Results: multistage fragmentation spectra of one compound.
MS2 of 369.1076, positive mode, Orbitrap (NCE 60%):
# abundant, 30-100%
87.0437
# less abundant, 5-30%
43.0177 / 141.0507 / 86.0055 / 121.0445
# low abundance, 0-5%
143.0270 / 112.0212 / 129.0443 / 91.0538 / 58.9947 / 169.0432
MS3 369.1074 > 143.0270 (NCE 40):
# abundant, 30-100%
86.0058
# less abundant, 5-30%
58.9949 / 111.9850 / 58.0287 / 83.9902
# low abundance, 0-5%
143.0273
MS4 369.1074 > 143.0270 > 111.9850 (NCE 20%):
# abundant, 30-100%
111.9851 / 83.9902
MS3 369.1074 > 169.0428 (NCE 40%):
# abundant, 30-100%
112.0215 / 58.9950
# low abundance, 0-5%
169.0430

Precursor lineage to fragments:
C17H19F2N2O3S+ -(C12H12F2O2)-> C5H7N2OS+ -(CH5N)-> C4H2NOS+
C17H19F2N2O3S+ -(C10H10F2O2)-> C7H9N2OS+
Q: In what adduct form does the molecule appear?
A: [M+H]+
Q: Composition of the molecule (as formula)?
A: C17H18F2N2O3S
Q: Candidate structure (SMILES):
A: CC(c1cc(F)ccc1F)N(C)C(=O)c1cnc(C2(C)OCCO2)s1
